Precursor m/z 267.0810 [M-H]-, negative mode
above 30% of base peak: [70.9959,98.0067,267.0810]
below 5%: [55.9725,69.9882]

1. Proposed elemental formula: C12H16N2O3S
2. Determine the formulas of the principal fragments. 98.0067 C4H4NS-
3. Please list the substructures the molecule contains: carboxylic acid; amide; piperidine; thiazole
4. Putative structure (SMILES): Cc1ncsc1C(=O)N1CCC(CC(=O)O)CC1
5. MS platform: Orbitrap ID-X, MSn scans merged into one pseudo-MS2
6. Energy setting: NCE 20/30/40/60 merged
